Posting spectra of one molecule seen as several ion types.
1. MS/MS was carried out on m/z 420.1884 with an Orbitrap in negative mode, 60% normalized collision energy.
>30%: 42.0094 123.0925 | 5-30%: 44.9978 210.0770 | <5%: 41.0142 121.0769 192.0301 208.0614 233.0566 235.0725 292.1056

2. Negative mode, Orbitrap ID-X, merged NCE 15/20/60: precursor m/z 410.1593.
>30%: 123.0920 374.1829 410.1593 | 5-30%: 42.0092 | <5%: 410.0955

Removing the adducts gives 375.1902 from 420.1884 as [M+HCOO]-, 375.1899 from 410.1593 as [M+Cl]-.
Formula: C18H25N5O4
Fragments: from the [M+Cl]- precursor, 374.1829 C18H24N5O4-
Smiles: COc1cc(C(=O)NCc2nnnn2C2CCCCC2)cc(OC)c1OC
